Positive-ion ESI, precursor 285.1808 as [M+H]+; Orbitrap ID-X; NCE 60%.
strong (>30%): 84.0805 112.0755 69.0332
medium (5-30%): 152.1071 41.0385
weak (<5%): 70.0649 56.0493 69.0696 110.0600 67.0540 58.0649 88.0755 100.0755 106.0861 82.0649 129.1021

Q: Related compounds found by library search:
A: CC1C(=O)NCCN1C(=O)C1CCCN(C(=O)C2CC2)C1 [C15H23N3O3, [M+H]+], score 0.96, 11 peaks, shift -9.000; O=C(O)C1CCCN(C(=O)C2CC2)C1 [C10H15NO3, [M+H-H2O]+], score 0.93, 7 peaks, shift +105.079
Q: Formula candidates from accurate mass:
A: C14H24N2O4 (-0.3 ppm), C11H25FN2O5 (-4.3 ppm), C15H25FN2S (+4.5 ppm); 6 CHNOPSFCl formulas within 5 ppm
Q: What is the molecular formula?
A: C14H24N2O4
Q: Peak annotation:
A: 112.0755 C6H10NO+, 84.0805 C5H10N+, 69.0332 C4H5O+
Q: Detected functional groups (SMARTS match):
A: amide; alcohol; piperidine
Q: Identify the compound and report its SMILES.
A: CC(O)(CO)CNC(=O)C1CCCN(C(=O)C2CC2)C1
Q: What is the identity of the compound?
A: 1-cyclopropanecarbonyl-N-(2,3-dihydroxy-2-methylpropyl)piperidine-3-carboxamide
